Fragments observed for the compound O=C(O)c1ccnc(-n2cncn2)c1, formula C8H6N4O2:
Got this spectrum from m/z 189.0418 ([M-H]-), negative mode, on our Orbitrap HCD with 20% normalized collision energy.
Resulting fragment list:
68.0249:30 118.0406:100 145.0515:68 189.0414:8
